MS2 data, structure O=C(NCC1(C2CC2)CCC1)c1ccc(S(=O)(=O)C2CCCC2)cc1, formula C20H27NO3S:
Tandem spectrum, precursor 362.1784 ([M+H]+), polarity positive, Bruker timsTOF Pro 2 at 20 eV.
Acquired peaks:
109.102 | 44; 186.023 | 4; 237.059 | 100
254.085 | 44; 266.086 | 8; 362.180 | 75
